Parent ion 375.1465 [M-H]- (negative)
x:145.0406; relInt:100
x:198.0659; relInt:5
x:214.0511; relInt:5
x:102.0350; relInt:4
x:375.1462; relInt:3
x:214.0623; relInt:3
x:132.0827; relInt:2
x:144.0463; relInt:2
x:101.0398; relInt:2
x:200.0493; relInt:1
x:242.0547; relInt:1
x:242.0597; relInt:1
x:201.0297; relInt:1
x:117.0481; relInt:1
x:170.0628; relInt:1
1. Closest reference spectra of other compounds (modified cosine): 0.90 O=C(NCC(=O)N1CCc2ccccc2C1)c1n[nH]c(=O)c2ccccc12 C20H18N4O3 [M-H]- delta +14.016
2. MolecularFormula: C21H20N4O3
3. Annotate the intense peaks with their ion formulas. 198.0659 C11H8N3O-; 145.0406 C8H5N2O-; 102.0350 C7H4N-
4. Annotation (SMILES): CC(NC(=O)c1n[nH]c(=O)c2ccccc12)C(=O)N1c2ccccc2CC1C
5. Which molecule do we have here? N-[1-(2-methyl-2,3-dihydro-1H-indol-1-yl)-1-oxopropan-2-yl]-4-oxo-3,4-dihydrophthalazine-1-carboxamide
6. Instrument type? Bruker timsTOF Pro 2
7. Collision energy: 40 eV
8. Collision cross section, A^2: 196.9
